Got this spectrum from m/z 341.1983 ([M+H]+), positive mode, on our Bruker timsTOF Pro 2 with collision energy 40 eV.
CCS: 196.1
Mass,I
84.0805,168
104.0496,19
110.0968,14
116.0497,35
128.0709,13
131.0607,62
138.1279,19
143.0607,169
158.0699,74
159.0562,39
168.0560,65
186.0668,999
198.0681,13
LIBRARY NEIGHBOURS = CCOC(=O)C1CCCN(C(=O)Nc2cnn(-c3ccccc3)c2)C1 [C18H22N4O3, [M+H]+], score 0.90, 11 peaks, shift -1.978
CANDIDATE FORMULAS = C14H27F3N4S (+0.5 ppm), C19H24N4O2 (+3.2 ppm), C18H28O6 (+7.2 ppm); 35 CHNOPSFCl formulas within 10 ppm
FORMULA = C19H24N4O2
PRECURSOR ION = C19H25N4O2+
DIAGNOSTIC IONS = 84.0805 = tetrahydropyridinium (piperidine type)
GROUPS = urea; benzene ring; piperidine; pyrazole
SMILES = O=C(Nc1cnn(-c2ccccc2)c1)N1CCC(OC2CCC2)CC1
NAME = 4-cyclobutoxy-N-(1-phenyl-1H-pyrazol-4-yl)piperidine-1-carboxamide
